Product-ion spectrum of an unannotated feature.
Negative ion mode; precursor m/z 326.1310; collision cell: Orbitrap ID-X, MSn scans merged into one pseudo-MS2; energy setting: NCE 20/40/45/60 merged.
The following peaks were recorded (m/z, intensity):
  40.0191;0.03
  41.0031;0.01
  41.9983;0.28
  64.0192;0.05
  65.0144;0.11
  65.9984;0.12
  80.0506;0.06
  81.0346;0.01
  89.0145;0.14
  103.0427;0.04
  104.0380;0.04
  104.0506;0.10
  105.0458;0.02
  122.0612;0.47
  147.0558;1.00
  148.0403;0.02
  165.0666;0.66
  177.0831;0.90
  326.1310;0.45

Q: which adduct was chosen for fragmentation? [M-H]-
Empirical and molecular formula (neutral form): C18H18FN3O2
Annotation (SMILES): Cc1cc(C)c(C(=O)NCCc2c[nH]c3ccc(F)cc23)c(=O)[nH]1
